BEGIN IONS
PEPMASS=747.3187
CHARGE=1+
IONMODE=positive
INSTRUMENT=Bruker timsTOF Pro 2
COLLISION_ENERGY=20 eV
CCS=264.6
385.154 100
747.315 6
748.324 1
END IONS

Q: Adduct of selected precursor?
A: [2M+Na]+
Q: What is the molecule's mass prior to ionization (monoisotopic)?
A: 362.1642
Q: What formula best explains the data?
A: C19H23FN2O4
Q: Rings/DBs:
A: 9
